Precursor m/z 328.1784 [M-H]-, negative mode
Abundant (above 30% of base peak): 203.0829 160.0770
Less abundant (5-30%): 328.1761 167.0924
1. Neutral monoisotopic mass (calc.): 329.1852
2. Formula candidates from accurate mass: C17H23N5O2 (+1.5 ppm), C16H28ClN3O2 (-4.0 ppm), C11H25F2N5O4 (-5.4 ppm); 26 CHNOPSFCl formulas within 10 ppm
3. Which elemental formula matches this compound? C17H23N5O2
4. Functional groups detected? amide, urea, benzene ring, pyrazole
5. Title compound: N-{4-[2-({[1-(propan-2-yl)-1H-pyrazol-4-yl]carbamoyl}amino)ethyl]phenyl}acetamide
6. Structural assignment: C(=O)(NCCc1ccc(NC(C)=O)cc1)Nc1cnn(C(C)C)c1
7. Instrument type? Bruker timsTOF Pro 2
8. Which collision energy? 20 eV
9. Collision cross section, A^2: 174.6
